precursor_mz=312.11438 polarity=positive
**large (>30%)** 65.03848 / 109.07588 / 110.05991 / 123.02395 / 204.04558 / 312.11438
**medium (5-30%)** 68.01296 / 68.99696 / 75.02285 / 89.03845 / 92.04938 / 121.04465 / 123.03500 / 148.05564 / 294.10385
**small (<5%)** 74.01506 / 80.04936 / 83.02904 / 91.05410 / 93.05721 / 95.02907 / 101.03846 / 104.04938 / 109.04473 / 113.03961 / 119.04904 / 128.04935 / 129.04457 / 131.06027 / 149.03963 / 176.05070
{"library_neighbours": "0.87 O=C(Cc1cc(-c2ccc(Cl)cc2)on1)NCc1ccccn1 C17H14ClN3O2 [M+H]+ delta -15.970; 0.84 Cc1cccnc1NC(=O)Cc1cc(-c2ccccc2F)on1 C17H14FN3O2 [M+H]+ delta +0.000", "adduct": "[M+H]+", "neutral_mass": "311.1070", "candidate_formulas": "C17H14FN3O2 (+0.3 ppm), C9H16ClF2N7O (-0.6 ppm), C10H22N3O4PS (+0.8 ppm), C10H14FN9S (-1.9 ppm), C9H18FN5O4S (+2.4 ppm); 22 CHNOPSFCl formulas within 5 ppm", "formula": "C17H14FN3O2", "fragments": "204.04558 C11H7FNO2+; 109.07588 C6H9N2+; 92.04938 C6H6N+", "smiles": "O=C(Cc1cc(-c2ccccc2F)on1)NCc1ccccn1", "instrument": "Orbitrap ID-X, MSn scans merged into one pseudo-MS2", "collision_energy": "stepped or merged NCE 20/30/40/60"}
